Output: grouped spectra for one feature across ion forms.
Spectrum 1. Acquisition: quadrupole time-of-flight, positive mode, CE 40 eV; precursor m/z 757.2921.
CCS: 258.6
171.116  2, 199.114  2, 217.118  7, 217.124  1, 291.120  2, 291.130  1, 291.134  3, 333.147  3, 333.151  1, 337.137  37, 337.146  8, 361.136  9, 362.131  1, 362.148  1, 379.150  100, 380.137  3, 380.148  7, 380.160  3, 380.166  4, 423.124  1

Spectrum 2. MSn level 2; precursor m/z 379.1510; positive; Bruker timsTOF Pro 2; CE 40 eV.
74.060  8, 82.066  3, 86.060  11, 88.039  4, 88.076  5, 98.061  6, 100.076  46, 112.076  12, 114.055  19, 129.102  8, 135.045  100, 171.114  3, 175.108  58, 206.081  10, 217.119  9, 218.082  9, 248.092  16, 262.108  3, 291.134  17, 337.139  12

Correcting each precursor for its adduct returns 378.1424 from 757.2921 as [2M+H]+, 378.1437 from 379.1510 as [M+H]+.
formula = C18H22N2O7
fragments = from the [M+H]+ precursor, 291.134 C15H19N2O4+; 175.108 C7H15N2O3+; 135.045 C8H7O2+; 114.055 C5H8NO2+; 100.076 C5H10NO+
smiles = CC(=O)N(CC(=O)O)CC1CN(C(=O)Cc2ccc3c(c2)OCO3)CCO1
